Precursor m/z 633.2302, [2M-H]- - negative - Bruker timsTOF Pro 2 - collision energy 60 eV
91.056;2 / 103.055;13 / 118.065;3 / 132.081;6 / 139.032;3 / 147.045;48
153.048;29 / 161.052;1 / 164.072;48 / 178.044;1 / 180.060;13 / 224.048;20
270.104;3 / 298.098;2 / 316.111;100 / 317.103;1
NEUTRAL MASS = 317.1183
FORMULA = C18H20ClNO2
FRAGMENTS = 316.111 C18H19ClNO2-, 224.048 C11H11ClNO2-, 180.060 C10H11ClN-, 164.072 C9H10NO2-, 153.048 C9H10Cl-, 147.045 C9H7O2-, 132.081 C9H10N-, 103.055 C8H7-
SMILES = c1cccc(CC(NCc2c(C)cc(Cl)cc2C)C(=O)O)c1
